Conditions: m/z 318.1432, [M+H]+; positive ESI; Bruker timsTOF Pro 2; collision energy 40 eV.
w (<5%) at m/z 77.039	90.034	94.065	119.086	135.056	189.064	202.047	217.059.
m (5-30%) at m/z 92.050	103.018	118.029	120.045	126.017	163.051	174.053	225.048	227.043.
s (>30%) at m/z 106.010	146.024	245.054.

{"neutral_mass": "317.1351", "precursor_ion": "C14H19F3N3O2+", "fragments": "245.054 C10H8F3N2O2+, 225.048 C10H7F2N2O2+, 163.051 C8H7N2O2+, 146.024 C8H4NO2+, 126.017 C3H3F3NO+, 120.045 C7H6NO+, 106.010 C3H2F2NO+, 92.050 C6H6N+", "diagnostic_ions": "77.039 = phenyl", "formula": "C14H18F3N3O2", "rdbe": "6", "groups": "amide; urea; benzene ring; trifluoromethyl", "smiles": "CC(C)CN(CC(F)(F)F)C(=O)c1cccc(NC(N)=O)c1"}
